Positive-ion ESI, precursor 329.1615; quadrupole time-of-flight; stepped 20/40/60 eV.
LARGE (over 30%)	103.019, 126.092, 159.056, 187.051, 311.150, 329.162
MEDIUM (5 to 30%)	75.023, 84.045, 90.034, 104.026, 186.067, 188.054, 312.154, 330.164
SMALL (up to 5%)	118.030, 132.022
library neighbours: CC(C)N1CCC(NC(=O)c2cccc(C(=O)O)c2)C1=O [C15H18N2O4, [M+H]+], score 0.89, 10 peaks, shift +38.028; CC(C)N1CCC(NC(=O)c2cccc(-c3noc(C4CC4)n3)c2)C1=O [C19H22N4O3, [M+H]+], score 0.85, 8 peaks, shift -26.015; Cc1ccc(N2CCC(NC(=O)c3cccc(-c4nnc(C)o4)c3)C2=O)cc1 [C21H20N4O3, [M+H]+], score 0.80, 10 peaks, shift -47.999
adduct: [M+H]+
neutral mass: 328.1535
formula: C17H20N4O3
fragments: 311.150 C17H19N4O2+, 187.051 C10H7N2O2+, 159.056 C9H7N2O+, 126.092 C7H12NO+, 103.019 C7H3O+
groups: amide; lactam; benzene ring
name: 4-(3-methyl-1,2,4-oxadiazol-5-yl)-N-[2-oxo-1-(propan-2-yl)pyrrolidin-3-yl]benzamide
smiles: Cc1noc(-c2ccc(C(=O)NC3CCN(C(C)C)C3=O)cc2)n1
